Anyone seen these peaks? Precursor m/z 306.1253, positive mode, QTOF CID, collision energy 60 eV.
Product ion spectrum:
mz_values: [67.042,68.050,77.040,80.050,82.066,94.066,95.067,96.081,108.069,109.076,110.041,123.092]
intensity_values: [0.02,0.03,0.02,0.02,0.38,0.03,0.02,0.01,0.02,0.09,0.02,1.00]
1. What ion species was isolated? [M+H]+
2. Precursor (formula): C15H17FN3O3+
3. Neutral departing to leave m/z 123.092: C8H6FNO3
4. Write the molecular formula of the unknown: C15H16FN3O3
5. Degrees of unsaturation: 9
6. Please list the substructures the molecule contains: carboxylic acid; amide; benzene ring; pyrazole; aryl fluoride
7. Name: 4-fluoro-3-[2-(1,3,5-trimethyl-1H-pyrazol-4-yl)acetamido]benzoic acid
8. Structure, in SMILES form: Cc1nn(C)c(C)c1CC(=O)Nc1cc(C(=O)O)ccc1F
